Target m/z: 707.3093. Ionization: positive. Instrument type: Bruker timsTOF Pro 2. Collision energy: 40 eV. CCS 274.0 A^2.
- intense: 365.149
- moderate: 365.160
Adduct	[2M+Na]+
Formula	C17H19FN6O
